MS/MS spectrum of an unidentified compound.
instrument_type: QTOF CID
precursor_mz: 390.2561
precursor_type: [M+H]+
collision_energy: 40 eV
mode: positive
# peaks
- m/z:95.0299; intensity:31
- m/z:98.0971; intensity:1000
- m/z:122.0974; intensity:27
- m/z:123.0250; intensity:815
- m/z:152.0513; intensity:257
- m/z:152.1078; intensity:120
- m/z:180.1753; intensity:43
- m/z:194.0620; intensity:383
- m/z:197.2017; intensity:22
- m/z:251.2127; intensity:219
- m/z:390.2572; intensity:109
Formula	C22H32FN3O2
Smiles	O=C(NCCC(=O)N1CCC(CN2CCCCCC2)CC1)c1ccc(F)cc1
